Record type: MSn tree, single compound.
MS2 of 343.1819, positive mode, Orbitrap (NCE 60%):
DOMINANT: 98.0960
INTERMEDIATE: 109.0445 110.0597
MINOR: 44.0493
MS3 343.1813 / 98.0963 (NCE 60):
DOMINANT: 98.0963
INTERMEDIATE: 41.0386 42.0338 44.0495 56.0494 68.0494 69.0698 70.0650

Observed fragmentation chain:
C20H24FN2O2+, minus C14H12FNO2 gives C6H12N+
adduct: [M+H]+
formula: C20H23FN2O2
smiles: Cc1cccnc1OCC1CCN(C(=O)Cc2ccc(F)cc2)CC1
